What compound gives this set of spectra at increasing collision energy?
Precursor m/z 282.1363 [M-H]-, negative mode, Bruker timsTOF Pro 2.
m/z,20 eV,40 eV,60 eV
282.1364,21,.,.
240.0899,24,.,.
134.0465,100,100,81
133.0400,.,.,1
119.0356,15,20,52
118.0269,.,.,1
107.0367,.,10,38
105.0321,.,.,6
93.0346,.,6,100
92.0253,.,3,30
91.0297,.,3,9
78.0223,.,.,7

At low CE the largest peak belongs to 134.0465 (C5H4N5-); by high CE, 93.0346 (C6H5O-) is largest.
Assign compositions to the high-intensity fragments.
240.0899 C12H10N5O-; 134.0465 C5H4N5-; 119.0356 C5H3N4-; 93.0346 C6H5O-
Proposed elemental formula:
C15H17N5O
Suggested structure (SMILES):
CC(C)Oc1ccccc1CNc1ccc2nncn2n1
